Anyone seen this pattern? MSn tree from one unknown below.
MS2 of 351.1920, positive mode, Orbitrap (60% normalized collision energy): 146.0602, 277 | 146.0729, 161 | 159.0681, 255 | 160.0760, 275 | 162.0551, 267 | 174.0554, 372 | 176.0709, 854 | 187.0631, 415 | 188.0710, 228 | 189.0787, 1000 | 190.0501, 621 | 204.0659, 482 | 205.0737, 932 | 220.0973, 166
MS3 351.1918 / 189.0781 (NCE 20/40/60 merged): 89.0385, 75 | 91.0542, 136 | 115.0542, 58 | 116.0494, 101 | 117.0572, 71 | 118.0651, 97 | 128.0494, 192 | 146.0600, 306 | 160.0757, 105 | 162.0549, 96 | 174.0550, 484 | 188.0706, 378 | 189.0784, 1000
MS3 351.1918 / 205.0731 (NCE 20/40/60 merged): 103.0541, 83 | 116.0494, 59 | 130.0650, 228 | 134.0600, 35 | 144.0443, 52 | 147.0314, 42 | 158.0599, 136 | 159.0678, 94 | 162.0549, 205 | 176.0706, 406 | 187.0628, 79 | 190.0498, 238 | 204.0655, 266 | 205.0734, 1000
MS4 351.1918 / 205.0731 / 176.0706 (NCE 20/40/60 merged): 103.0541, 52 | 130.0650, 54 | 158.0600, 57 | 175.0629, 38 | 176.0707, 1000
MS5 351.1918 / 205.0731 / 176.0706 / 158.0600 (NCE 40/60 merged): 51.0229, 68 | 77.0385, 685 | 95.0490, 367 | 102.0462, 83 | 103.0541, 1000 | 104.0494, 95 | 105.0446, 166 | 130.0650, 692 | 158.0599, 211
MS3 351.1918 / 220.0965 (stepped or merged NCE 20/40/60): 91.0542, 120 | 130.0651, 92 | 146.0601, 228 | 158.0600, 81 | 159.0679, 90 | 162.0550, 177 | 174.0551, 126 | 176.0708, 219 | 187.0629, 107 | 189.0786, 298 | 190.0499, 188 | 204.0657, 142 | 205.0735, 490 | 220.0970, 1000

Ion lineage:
C18H27N2O5+, minus C7H16NO3 gives C11H11NO2+
C18H27N2O5+, minus C7H16NO2 gives C11H11NO3+, minus CHO gives C10H10NO2+, minus H2O gives C10H8NO+
C18H27N2O5+, minus C6H13NO2 gives C12H14NO3+
1. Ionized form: [M+H]+
2. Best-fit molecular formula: C18H26N2O5
3. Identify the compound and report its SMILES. COc1cc2c(cc1OC)CN(C(=O)NC(CC(C)C)C(=O)O)CC2
